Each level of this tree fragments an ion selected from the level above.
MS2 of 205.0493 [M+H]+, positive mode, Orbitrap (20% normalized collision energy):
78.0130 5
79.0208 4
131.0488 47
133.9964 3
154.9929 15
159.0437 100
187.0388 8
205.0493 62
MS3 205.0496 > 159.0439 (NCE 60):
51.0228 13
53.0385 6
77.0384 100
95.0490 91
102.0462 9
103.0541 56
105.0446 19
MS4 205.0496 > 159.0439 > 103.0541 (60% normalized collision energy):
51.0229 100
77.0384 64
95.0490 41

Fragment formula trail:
C11H9O4+ -(CH2O2)-> C10H7O2+ -(C2O2)-> C8H7+
1. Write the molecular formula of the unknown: C11H8O4
2. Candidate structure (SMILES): c1cccc2c(=O)oc(C(=O)O)c(C)c12
